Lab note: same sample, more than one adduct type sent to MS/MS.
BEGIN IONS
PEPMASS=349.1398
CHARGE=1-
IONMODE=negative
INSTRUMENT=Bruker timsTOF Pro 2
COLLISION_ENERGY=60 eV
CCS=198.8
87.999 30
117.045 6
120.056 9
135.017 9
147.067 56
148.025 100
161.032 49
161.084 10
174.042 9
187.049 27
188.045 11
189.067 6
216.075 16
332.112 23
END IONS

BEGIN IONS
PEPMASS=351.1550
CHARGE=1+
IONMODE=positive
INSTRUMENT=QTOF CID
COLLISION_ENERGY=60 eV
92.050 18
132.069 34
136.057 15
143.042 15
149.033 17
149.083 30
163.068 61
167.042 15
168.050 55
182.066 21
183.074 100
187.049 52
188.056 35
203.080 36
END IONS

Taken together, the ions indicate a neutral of 350.1471 from 349.1398 as [M-H]-, 350.1477 from 351.1550 as [M+H]+.
Question: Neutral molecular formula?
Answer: C16H17F3N6
Question: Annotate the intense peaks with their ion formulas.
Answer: from the [M+H]+ precursor, 203.080 C9H10F3N2+; 188.056 C8H7F3N2+; 187.049 C8H6F3N2+; 183.074 C9H9F2N2+; 163.068 C9H8FN2+
Question: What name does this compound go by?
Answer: 5,6-dimethyl-3-{3-[5-(trifluoromethyl)-1H-imidazol-2-yl]piperidin-1-yl}pyridazine-4-carbonitrile
Question: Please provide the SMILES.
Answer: Cc1nnc(N2CCCC(c3ncc(C(F)(F)F)[nH]3)C2)c(C#N)c1C
